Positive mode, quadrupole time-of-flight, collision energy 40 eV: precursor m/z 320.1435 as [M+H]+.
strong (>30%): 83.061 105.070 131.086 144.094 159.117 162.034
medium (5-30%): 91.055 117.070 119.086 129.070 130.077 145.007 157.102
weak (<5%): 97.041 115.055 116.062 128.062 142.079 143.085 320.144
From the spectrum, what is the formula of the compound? C16H21N3O2S
Candidate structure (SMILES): n1ccc(S(=O)(=O)N2Cc3cccc(C)c3CC2(C)C)n1C
